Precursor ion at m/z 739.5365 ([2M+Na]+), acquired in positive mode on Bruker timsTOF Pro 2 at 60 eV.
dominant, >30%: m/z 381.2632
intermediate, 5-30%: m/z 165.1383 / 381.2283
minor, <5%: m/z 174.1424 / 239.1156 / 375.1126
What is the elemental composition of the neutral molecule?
C21H34N4O
Interpreted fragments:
381.2632 C21H34N4NaO+; 239.1156 C13H16N2NaO+
Ring/double-bond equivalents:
7
Which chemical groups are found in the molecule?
tertiary amine; aniline nitrogen; urea; benzene ring; piperidine; pyrrolidine
SMILES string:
C1CC(CN(C)CC)CN1C(=O)NCc1ccccc1N1CCCCC1
Compound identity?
3-{[ethyl(methyl)amino]methyl}-N-{[2-(piperidin-1-yl)phenyl]methyl}pyrrolidine-1-carboxamide
